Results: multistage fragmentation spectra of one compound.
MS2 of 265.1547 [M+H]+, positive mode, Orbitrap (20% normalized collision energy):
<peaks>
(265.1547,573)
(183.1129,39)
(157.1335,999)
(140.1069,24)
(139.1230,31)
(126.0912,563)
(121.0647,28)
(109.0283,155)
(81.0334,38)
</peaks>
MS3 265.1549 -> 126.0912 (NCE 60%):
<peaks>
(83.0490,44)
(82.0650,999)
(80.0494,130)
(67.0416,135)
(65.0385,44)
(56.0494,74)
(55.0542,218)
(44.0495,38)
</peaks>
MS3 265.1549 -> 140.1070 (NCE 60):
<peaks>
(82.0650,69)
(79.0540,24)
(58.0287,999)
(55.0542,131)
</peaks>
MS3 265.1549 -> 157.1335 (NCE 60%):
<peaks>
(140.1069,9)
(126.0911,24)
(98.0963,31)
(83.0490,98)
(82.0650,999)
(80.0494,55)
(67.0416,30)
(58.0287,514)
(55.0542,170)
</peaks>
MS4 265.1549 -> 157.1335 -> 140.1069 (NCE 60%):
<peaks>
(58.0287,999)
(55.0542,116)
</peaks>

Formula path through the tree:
C14H21N2O3+ -(C7H9NO2)-> C7H12NO+
C14H21N2O3+ -(C6H7NO2)-> C8H14NO+
C14H21N2O3+ -(C6H4O2)-> C8H17N2O+ -(H3N)-> C8H14NO+
Formula: C14H20N2O3
Smiles: CNC(=O)CC1CCN(C(=O)Cc2ccoc2)CC1
